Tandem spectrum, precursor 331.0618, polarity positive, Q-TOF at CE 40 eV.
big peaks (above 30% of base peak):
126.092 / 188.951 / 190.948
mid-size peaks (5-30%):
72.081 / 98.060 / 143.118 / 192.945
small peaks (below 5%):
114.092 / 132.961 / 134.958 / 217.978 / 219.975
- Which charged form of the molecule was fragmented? [M+H]+
- Which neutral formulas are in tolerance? C17H11FO6 (+1.7 ppm), C14H16Cl2N2O3 (+2.2 ppm), C17H14O5S (-5.1 ppm), C14H11N4O4P (+8.3 ppm), C18H10N4OS (-9.1 ppm); 104 CHNOPSFCl formulas within 10 ppm
- Elemental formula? C14H16Cl2N2O3
- Assign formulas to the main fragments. 188.951 C7H3Cl2O2+, 126.092 C7H12NO+, 72.081 C4H10N+
- What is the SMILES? O=C(NCCC(=O)N1CCCC1)c1ccc(Cl)c(Cl)c1O
